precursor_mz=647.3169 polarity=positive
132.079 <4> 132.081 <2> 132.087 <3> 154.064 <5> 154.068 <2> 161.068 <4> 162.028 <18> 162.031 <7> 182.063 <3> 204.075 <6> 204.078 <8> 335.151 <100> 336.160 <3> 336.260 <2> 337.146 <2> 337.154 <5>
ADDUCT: [2M+Na]+
FORMULA: C14H24N4O2S
PRECURSOR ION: C28H48N8NaO4S2+
SMILES: CC(C)c1noc(CCNC(=O)N2CCSCCC2C)n1
NAME: 5-methyl-N-{2-[3-(propan-2-yl)-1,2,4-oxadiazol-5-yl]ethyl}-1,4-thiazepane-4-carboxamide
INSTRUMENT: Bruker timsTOF Pro 2
COLLISION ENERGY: 60 eV
CCS: 243.9
